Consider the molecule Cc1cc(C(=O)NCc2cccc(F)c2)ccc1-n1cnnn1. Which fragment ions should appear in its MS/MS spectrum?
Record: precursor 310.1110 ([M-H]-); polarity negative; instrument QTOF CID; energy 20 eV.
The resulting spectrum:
[122.0405,6] [C7H5FN-]  [130.0530,5]
[131.0611,82]  [150.0365,5] [C8H5FNO-]
[255.0937,13]  [282.1048,100]
[310.1116,33] [C16H13FN5O-]
